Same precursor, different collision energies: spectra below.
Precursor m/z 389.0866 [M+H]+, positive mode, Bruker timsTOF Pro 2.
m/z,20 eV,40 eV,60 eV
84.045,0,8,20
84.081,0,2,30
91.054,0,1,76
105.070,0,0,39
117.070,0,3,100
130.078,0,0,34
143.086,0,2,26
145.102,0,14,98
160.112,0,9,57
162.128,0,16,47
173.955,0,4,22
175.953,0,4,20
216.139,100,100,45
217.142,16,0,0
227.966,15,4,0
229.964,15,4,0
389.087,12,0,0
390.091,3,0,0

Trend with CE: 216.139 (C14H18NO+) dominant early, 117.070 (C9H9+) dominant late.
Q: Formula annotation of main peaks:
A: 227.966 C8H7BrNO2+; 216.139 C14H18NO+; 173.955 C5H5BrNO+; 162.128 C11H16N+; 160.112 C11H14N+; 145.102 C11H13+; 143.086 C11H11+; 130.078 C10H10+
Q: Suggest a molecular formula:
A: C19H21BrN2O2
Q: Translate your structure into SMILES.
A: CC1(c2ccccc2)CCN(C(=O)CCn2cc(Br)ccc2=O)C1
